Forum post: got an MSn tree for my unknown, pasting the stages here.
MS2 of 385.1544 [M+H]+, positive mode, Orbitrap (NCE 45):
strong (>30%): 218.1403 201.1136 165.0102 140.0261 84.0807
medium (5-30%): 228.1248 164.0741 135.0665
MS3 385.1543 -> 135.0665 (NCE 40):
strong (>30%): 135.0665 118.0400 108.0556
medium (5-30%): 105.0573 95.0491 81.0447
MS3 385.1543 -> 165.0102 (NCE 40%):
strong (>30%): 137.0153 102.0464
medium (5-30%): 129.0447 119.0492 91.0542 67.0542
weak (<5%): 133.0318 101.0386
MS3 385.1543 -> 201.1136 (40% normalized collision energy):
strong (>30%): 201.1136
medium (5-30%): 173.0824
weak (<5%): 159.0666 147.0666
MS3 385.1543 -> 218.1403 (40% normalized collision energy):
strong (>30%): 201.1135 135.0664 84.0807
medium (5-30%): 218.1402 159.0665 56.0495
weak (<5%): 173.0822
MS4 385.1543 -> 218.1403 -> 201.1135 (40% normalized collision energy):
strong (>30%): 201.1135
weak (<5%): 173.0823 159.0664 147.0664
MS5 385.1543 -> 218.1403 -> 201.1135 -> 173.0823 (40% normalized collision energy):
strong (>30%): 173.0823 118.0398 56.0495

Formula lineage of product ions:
C19H22ClN6O+ -(C13H15ClN2O)-> C6H7N4+
C19H22ClN6O+ -(C8H9ClN2O)-> C11H13N4+
C19H22ClN6O+ -(C8H6ClNO)-> C11H16N5+ -(H3N)-> C11H13N4+ -(C2H4)-> C9H9N4+
FORMULA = C19H21ClN6O
NAME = BTK IN-1
SMILES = O=C(CNc1cccc(Cl)c1)NC1CCCN(c2ncnc3[nH]ccc23)C1
